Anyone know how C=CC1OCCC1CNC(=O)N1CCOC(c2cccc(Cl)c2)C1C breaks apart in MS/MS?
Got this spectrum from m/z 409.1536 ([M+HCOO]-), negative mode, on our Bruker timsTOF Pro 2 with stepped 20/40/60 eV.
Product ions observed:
above 30% of base peak: 210.068 [C11H13ClNO-] / 363.146 [C19H24ClN2O3-]
5-30%: 140.003 [C7H5ClO-] / 141.011 [C7H6ClO-] / 167.026 [C9H8ClO-]
below 5%: 180.057 [C10H11ClN-]
Ion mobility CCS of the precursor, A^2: 196.0
